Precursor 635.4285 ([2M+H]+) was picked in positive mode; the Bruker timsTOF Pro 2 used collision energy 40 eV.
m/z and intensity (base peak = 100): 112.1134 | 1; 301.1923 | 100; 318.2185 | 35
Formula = C18H27N3O2
Rdbe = 7
Smiles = C(CNC(=O)C1(N)CCc2c(OC)cccc21)C1CCNCC1
Name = 1-amino-4-methoxy-N-[2-(piperidin-4-yl)ethyl]-2,3-dihydro-1H-indene-1-carboxamide
